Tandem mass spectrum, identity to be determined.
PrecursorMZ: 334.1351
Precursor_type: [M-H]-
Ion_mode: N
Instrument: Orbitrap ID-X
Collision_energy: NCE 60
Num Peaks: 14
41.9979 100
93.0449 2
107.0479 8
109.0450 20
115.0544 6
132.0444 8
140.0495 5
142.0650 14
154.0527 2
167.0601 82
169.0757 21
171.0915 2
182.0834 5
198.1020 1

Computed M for [M-H]-: 334.1351 + 1.0073 = 335.1424
Elemental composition C20H18FN3O (-3.0 ppm, RDBE 13), picked from 23 formulas within 5 ppm.
Sub-formulas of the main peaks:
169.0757 C11H9N2-, loss of C9H8FNO
167.0601 C11H7N2-, loss of C9H10FNO
142.0650 C10H8N-, loss of C10H9FN2O
109.0450 C7H6F-, loss of C13H11N3O
41.9979 CNO-, loss of C19H17FN2; cyanate
Which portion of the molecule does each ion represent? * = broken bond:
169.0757 *Cc1[nH]cnc1C(*)c1ccccc1
167.0601 *Cc1[nH]cnc1C(*)c1ccccc1
109.0450 *Cc1ccccc1F
Conclusion: 2-(2-FLUOROPHENYL)-1-{4-PHENYL-1H,4H,5H,6H,7H-IMIDAZO[4,5-C]PYRIDIN-5-YL}ETHAN-1-ONE, C20H18FN3O, O=C(Cc1ccccc1F)N1CCc2[nH]cnc2C1c1ccccc1.
